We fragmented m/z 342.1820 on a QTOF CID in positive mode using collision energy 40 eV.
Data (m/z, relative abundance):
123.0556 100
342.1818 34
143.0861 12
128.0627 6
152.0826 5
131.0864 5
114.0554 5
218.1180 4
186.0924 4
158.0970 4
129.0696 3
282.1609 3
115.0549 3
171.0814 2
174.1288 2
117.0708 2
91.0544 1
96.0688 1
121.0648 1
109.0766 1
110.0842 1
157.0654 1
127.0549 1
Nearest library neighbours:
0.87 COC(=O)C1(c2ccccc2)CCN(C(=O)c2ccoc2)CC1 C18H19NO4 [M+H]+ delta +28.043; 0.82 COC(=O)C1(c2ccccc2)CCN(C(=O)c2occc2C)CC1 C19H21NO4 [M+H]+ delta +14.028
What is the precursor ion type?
[M+H]+
Write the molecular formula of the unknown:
C19H23N3O3
What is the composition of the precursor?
C19H24N3O3+
Propose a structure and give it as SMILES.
COC(=O)C1(c2ccccc2)CCN(C(=O)c2cc(C)nn2C)CC1
Identified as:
methyl 1-(1,3-dimethyl-1H-pyrazole-5-carbonyl)-4-phenylpiperidine-4-carboxylate
